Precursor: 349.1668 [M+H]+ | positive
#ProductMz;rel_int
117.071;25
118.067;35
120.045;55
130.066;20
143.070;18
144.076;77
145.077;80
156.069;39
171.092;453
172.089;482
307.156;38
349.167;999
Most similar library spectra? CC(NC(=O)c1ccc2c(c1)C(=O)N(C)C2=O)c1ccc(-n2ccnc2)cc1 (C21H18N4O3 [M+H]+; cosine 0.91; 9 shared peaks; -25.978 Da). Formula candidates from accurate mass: C17H21FN4O3 (-0.7 ppm), C20H20N4O2 (+2.6 ppm), C12H21F5N4O2 (+3.0 ppm), C19H24O6 (+6.4 ppm), C14H25ClN4O4 (+8.9 ppm); 60 CHNOPSFCl formulas within 10 ppm. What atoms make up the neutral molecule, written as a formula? C20H20N4O2. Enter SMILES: CC(=O)Nc1ccc(C(=O)NC(C)c2ccc(-n3ccnc3)cc2)cc1. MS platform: Bruker timsTOF Pro 2. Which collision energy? 20/40/60 eV combined. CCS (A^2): 186.8.
